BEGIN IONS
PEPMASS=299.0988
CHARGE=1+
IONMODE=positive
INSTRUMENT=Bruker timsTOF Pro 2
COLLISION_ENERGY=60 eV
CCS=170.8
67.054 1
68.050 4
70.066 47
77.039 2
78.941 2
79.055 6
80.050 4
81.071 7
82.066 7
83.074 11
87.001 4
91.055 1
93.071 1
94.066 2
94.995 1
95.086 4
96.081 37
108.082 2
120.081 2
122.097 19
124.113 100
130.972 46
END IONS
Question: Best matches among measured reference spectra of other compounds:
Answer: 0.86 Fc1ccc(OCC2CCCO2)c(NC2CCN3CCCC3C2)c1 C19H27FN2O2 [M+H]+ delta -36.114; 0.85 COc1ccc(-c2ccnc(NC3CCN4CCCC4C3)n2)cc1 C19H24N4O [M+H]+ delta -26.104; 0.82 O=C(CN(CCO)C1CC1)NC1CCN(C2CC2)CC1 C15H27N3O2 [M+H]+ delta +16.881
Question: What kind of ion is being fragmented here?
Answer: [M+H]+
Question: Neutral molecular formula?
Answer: C14H19ClN2OS
Question: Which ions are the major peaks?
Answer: 130.972 C5H4ClS+, 124.113 C8H14N+, 122.097 C8H12N+, 96.081 C6H10N+, 83.074 C5H9N+, 82.066 C5H8N+, 81.071 C6H9+, 70.066 C4H8N+
Question: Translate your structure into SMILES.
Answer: O=C(Cc1ccc(Cl)s1)NC1CCN2CCCC2C1
